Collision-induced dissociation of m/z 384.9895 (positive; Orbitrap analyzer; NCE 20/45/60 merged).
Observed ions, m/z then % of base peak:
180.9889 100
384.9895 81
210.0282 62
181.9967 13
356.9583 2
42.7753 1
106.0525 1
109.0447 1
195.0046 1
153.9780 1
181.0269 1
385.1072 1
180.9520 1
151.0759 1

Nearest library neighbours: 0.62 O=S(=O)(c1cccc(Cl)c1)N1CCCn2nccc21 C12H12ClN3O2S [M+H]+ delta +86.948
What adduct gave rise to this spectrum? [M+H]+
Proposed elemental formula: C15H13ClN2O2S3
Elemental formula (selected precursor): C15H14ClN2O2S3+
What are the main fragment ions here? 210.0282 C9H10N2S2+; 181.9967 C7H6N2S2+; 180.9889 C7H5N2S2+
What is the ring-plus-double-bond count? 10
Present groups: aniline nitrogen; sulfonamide; thioether; benzene ring; thiazole; aryl chloride
Inferred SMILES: CCSc1nc2ccc(NS(=O)(=O)c3ccccc3Cl)cc2s1
So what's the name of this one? 2-CHLORO-N-[2-(ETHYLSULFANYL)-1,3-BENZOTHIAZOL-6-YL]BENZENE-1-SULFONAMIDE
